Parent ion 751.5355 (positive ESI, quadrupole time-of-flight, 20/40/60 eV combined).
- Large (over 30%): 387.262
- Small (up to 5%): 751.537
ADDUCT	[2M+Na]+
NEUTRAL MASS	364.2726
FORMULA	C21H36N2O3
FRAGMENTS	387.262 C21H36N2NaO3+
